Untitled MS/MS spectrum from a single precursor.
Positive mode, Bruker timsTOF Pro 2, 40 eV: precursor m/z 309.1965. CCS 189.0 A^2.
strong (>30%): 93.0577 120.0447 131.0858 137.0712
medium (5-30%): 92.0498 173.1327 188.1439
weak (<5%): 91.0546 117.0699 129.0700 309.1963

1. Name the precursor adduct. [M+H]+
2. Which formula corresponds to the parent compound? C20H24N2O
3. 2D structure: CC(C)c1ccc2c(c1)C(NC(=O)Cc1cccnc1)CCC2
